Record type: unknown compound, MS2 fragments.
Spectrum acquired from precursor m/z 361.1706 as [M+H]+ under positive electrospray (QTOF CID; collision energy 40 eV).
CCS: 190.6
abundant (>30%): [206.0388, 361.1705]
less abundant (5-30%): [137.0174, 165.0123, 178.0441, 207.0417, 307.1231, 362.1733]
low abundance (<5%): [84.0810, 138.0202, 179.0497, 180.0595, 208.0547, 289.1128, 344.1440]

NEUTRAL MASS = 360.1620
FRAGMENTS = 307.1231 C14H19N4O2S+, 206.0388 C9H8N3OS+, 178.0441 C8H8N3S+
FORMULA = C18H24N4O2S
GROUPS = amide; aniline nitrogen; piperidine; thiophene; pyrimidine
SMILES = N1(C(=O)c2sc3nc(C)nc(N)c3c2C)CCCC(OCC2CC2)C1
